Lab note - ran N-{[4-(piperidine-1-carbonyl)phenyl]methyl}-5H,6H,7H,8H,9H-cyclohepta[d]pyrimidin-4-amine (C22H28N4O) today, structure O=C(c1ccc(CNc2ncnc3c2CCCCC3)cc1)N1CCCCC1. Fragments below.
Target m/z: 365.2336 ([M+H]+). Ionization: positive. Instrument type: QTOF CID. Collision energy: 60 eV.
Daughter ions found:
MAJOR (> 30 %): 91.055 [C7H7+] 174.128 [C12H16N+] | MODERATE (5–30 %): 84.082 [C5H10N+] 184.113 [C13H14N+] 201.116 202.123 [C13H16NO+] | MINOR (≤ 5 %): 90.047 [C7H6+] 105.070 107.050 [C7H7O+] 118.042 [C6H4N3+] 118.066 [C8H8N+] 119.049 [C8H7O+] 131.086 159.104 [C11H13N+] 160.077 [C10H10NO+] 173.121 [C12H15N+] 187.100 252.150 [C16H18N3+]
CCS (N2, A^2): 205.1
